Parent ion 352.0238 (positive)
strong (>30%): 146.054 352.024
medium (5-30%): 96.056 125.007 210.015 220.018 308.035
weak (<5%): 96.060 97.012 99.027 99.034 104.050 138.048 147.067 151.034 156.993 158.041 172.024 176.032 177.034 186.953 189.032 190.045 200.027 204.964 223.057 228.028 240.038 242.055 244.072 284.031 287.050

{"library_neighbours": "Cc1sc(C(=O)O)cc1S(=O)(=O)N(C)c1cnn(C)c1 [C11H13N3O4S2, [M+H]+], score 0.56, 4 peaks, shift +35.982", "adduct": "[M+H]+", "formula": "C11H11F2N3O4S2", "groups": "carboxylic acid, sulfonamide, thiophene, pyrazole", "smiles": "Cc1sc(C(=O)O)cc1S(=O)(=O)Nc1ccn(CC(F)F)n1", "instrument": "Bruker timsTOF Pro 2", "collision_energy": "20/40/60 eV combined", "ccs": "173.1"}
